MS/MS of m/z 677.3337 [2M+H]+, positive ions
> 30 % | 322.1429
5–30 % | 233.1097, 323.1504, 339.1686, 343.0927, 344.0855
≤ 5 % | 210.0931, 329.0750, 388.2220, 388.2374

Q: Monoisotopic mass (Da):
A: 338.1630
Q: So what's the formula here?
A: C20H22N2O3
Q: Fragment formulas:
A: 339.1686 C20H23N2O3+, 322.1429 C20H20NO3+
Q: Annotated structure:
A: C(=O)(NC1CCC(C(=O)O)C1)c1cccc(-c2ccc(CN)cc2)c1
Q: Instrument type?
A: Bruker timsTOF Pro 2
Q: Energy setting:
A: 40 eV
Q: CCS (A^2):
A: 248.7
